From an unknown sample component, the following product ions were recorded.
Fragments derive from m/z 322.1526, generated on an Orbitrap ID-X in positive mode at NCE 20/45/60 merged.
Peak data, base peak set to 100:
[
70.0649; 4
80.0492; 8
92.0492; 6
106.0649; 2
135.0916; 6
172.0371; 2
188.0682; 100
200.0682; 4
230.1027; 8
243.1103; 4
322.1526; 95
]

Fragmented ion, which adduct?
[M+H]+
Neutral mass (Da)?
321.1453
Base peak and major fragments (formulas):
230.1027 C11H13F3N2+, 188.0682 C9H9F3N+, 135.0916 C8H11N2+, 92.0492 C6H6N+, 80.0492 C5H6N+
Give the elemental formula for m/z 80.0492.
C5H6N+
MolecularFormula:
C17H18F3N3
What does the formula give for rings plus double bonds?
9
Can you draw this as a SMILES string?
FC(F)(F)c1cccc(N2CCN(Cc3ccncc3)CC2)c1
